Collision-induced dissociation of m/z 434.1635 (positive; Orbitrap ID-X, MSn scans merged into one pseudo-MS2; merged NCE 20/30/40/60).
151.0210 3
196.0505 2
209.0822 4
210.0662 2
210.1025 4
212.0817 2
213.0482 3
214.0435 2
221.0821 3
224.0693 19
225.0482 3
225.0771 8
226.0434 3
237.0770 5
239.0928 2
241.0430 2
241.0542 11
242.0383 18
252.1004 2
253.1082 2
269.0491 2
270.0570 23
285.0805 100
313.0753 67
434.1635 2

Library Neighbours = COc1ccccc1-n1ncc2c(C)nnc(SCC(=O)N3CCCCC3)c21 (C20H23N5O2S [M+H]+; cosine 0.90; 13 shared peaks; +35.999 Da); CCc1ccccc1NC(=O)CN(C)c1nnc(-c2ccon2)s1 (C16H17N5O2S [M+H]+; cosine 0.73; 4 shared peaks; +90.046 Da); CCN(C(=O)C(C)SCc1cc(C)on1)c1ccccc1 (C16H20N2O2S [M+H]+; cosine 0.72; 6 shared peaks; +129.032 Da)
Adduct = [M+H]+
Candidate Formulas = C18H29ClF4NO2P (+0.4 ppm), C16H25F5N3O3P (+2.0 ppm), C23H23N5O2S (-2.4 ppm), C23H20F5N3 (-3.5 ppm), C14H30F2N5O2PS2 (+3.6 ppm); 84 CHNOPSFCl formulas within 5 ppm
Formula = C23H23N5O2S
Smiles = COc1ccccc1-n1ncc2c(C)nnc(SCC(=O)Nc3cccc(C)c3C)c21
